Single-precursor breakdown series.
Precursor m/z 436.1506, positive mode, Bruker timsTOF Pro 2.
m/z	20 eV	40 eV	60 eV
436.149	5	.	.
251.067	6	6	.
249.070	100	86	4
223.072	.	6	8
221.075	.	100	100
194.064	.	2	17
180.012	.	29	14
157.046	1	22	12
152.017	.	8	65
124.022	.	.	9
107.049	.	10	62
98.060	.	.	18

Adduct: [M+H]+
Q: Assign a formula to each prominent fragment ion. 180.012 C8H6NO2S+; 157.046 C8H7F2O+; 107.049 C7H7O+; 98.060 C5H8NO+
Formula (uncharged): C21H23F2N3O3S
SMILES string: CN(Cc1ccc(OC(F)F)cc1)C(=O)CSc1ccc(C(=O)N2CCCC2)cn1
